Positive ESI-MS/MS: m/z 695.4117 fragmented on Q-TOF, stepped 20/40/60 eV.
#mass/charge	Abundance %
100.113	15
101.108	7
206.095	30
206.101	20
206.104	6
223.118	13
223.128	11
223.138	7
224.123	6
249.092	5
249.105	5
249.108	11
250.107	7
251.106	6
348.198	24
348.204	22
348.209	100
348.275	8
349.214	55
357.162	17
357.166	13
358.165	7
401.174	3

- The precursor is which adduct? [2M+H]+
- Chemical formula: C19H26FN3O2
- Fragment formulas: 101.108 C5H13N2+; 100.113 C6H14N+
- Which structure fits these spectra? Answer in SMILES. O=C(NCCCC(=O)N1CCc2cc(F)ccc21)NC1CCCCC1
